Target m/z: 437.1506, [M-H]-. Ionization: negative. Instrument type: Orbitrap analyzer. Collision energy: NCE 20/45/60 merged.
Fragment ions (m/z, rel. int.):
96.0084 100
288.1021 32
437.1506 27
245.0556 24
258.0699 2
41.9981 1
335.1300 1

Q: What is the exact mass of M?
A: 438.1580
Q: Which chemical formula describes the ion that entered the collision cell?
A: C27H21N2O4-
Q: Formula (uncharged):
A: C27H22N2O4
Q: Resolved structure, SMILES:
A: c12ccccc1C1(C)c3ccccc3C2C2C(=O)N(NC(=O)c3ccc(OC)cc3)C(=O)C21
